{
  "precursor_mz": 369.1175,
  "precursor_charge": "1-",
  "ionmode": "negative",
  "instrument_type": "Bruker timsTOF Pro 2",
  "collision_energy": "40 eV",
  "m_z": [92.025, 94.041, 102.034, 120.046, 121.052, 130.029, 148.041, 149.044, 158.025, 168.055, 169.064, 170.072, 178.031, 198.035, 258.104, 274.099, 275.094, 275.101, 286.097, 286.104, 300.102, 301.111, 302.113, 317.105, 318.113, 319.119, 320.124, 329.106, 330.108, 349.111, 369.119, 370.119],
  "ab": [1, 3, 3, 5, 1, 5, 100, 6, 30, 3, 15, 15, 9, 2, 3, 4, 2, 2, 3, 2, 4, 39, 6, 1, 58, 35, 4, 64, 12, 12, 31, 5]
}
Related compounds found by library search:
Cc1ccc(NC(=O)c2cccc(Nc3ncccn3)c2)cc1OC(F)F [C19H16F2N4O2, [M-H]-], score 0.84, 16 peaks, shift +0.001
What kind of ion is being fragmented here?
[M-H]-
Identify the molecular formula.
C19H16F2N4O2
Loss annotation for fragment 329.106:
F2H2
Canonical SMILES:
Cc1cc(NC(=O)c2cccc(Nc3ncccn3)c2)ccc1OC(F)F
